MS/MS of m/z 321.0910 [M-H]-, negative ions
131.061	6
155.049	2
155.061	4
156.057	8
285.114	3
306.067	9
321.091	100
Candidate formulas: C13H20FO6P (+0.4 ppm), C18H15ClN4 (-0.8 ppm), C10H19ClN6O2S (+1.3 ppm), C17H19ClO4 (+3.4 ppm); 37 CHNOPSFCl formulas within 5 ppm
Based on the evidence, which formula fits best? C18H15ClN4
Precursor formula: C18H14ClN4-
Structure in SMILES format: Cc1cc2c(cc1Cl)Nc1cc(-c3ccccc3)nnc1N2C
Instrument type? Orbitrap ID-X, MSn scans merged into one pseudo-MS2
Energy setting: stepped or merged NCE 20/40/60
